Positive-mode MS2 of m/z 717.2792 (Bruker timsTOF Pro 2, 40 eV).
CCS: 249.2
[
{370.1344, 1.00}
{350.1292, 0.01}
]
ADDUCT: [2M+Na]+
FORMULA: C18H19F2N3O2
